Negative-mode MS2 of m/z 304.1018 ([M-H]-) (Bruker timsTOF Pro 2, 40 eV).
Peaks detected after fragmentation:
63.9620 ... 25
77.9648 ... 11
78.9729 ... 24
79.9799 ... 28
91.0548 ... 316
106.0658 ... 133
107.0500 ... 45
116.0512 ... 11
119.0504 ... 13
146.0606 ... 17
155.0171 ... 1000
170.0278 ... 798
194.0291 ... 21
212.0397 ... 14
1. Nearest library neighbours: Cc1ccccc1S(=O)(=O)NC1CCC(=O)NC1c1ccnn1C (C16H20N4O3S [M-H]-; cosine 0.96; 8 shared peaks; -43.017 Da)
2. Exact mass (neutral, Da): 305.1086
3. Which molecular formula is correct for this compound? C16H19NO3S
4. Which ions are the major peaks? 170.0278 C7H8NO2S-; 155.0171 C7H7O2S-; 91.0548 C7H7-
5. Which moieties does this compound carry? alcohol, sulfonamide, benzene ring
6. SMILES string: Cc1ccccc1S(=O)(=O)NC(CO)Cc1ccccc1
7. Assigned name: N-[(2R)-1-hydroxy-3-phenylpropan-2-yl]-2-methylbenzene-1-sulfonamide
